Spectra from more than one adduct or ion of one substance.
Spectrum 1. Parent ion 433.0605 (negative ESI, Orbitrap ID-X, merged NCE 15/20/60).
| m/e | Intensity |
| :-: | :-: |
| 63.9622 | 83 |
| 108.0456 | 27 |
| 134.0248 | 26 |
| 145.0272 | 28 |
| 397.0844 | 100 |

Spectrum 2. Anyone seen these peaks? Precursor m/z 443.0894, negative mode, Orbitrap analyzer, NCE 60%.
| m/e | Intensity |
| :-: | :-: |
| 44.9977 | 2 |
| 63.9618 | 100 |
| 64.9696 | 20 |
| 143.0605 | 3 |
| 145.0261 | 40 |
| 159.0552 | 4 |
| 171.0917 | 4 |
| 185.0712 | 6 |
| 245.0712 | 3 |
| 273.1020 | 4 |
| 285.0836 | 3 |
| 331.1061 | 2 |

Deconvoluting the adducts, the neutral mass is 398.0911 from 433.0605 as [M+Cl]-; 398.0912 from 443.0894 as [M+HCOO]-.
1. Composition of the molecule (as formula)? C18H17F3N2O3S
2. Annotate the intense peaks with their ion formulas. from the [M+HCOO]- precursor, 64.9696 HO2S-; 63.9618 O2S-
3. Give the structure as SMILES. O=C(Nc1ccc(N2CCCCS2(=O)=O)cc1)c1ccccc1C(F)(F)F
